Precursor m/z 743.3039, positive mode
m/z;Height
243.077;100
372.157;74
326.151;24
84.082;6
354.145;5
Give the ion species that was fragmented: [2M+H]+. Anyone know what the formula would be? C19H21N3O5. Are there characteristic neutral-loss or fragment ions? 84.082 = tetrahydropyridinium (piperidine type). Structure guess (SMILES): Cc1nc(C)c(C(=O)Nc2cccc(C(=O)N3CCCCC3C(=O)O)c2)o1. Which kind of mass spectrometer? Bruker timsTOF Pro 2. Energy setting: 40 eV. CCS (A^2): 265.6.
